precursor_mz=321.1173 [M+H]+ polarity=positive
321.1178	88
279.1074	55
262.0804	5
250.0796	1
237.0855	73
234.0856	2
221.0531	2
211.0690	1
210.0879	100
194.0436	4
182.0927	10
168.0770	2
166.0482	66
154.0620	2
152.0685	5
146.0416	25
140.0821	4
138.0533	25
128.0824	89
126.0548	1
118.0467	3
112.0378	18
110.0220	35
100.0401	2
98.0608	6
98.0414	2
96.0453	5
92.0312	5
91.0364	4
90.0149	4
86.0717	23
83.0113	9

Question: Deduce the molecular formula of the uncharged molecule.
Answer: C12H15F3N4O3
Question: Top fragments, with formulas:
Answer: 237.0855 C9H12F3N2O2+, 210.0879 C9H12N3O3+, 128.0824 C5H10N3O+
Question: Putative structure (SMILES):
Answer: FC(F)(F)CN1CC(C(=O)N(C)Cc2noc(C)n2)CC1=O
Question: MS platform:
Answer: Bruker timsTOF Pro 2
Question: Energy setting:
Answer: 20/40/60 eV combined
Question: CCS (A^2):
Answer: 158.9
